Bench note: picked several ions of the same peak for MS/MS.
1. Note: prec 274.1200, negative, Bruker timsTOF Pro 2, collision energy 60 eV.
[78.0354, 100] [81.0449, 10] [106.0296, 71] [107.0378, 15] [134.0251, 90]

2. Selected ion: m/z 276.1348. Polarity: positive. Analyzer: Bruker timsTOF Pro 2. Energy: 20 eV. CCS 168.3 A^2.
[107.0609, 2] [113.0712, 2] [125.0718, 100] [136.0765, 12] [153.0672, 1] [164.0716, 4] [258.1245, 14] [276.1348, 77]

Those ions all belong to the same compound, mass 275.1273 from 274.1200 as [M-H]-; 275.1275 from 276.1348 as [M+H]+.
formula	C14H17N3O3
fragments	from the [M-H]- precursor, 134.0251 C7H4NO2-; 107.0378 C6H5NO-; 106.0296 C6H4NO-; 81.0449 C4H5N2-; 78.0354 C5H4N-
smiles	COc1ccc(NC(=O)Cn2cc(CCO)cn2)cc1
name	2-[4-(2-hydroxyethyl)-1H-pyrazol-1-yl]-N-(4-methoxyphenyl)acetamide
